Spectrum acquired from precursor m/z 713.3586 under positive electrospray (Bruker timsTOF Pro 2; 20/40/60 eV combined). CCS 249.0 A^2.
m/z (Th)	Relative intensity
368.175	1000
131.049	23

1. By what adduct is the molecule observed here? [2M+Na]+
2. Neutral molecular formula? C19H24FN3O2
3. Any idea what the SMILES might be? Fc1cccc(OCCCC(=O)N2CCCC(c3cc(C)[nH]n3)C2)c1
